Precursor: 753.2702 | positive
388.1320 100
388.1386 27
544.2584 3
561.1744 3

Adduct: [2M+Na]+
Formula: C17H23N3O4S
Instrument: Bruker timsTOF Pro 2
Collision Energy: 40 eV
Ccs: 259.9
